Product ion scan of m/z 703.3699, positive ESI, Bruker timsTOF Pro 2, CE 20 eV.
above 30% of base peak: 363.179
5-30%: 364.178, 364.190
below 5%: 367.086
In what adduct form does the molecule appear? [2M+Na]+. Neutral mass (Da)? 340.1899. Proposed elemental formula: C19H24N4O2.
